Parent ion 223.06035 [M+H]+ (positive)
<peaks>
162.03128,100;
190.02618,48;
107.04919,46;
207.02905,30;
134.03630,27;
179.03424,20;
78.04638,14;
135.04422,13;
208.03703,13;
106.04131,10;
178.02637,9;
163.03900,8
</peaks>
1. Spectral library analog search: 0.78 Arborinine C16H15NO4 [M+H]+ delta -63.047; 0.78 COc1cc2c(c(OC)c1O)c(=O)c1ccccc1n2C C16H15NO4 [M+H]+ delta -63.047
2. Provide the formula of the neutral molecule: C11H10O5
3. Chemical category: Hydroxycoumarins
4. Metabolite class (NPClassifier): Shikimates and Phenylpropanoids; Coumarins
5. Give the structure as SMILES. COc1cc2ccc(=O)oc2c(O)c1OC
6. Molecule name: Fraxidin
7. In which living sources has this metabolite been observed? Saposhnikovia divaricata, Salsola laricifolia, Fraxinus ornus, Eurycoma longifolia and 7 more
8. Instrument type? Orbitrap ID-X
9. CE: NCE 45
